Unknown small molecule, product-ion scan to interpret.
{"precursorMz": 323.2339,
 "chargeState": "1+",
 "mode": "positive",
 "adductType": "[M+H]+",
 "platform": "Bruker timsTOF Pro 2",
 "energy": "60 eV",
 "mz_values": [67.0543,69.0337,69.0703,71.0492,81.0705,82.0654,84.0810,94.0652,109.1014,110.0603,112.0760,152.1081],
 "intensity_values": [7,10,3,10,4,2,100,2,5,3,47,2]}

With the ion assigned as [M+H]+, the free molecule has mass 323.2339 - 1.0073 = 322.2266.
Accurate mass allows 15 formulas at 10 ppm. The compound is C18H30N2O3 (+3.0 ppm, 5 rings plus double bonds).
Fragment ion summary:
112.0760 C6H10NO+, loss of C12H21NO2
109.1014 C8H13+, loss of C10H18N2O3
84.0810 C5H10N+, loss of C13H21NO3; tetrahydropyridinium (piperidine type)
81.0705 C6H9+, loss of C12H22N2O3
71.0492 C4H7O+, loss of C14H24N2O2
69.0337 C4H5O+, loss of C14H26N2O2
67.0543 C5H7+, loss of C13H24N2O3
Candidate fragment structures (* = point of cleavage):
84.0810 *C1CCCN(*)C1
71.0492 *C1CCCO1
69.0337 *C(=O)C1CC1
Assigned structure N1(C(=O)C2CC2)CCCC(C(=O)NC(C)CCC2CCCO2)C1; molecular formula C18H30N2O3.
